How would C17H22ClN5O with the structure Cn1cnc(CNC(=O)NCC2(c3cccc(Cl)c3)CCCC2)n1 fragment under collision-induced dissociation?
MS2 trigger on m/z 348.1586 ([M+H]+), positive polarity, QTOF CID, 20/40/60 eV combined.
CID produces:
strong (>30%): 96.056 [C4H6N3+] 113.083 [C4H9N4+]
medium (5-30%): 69.045 [C3H5N2+] 125.016 [C7H6Cl+]
weak (<5%): 139.062 [C5H7N4O+] 348.159 [C17H23ClN5O+]
Collision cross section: 175.1
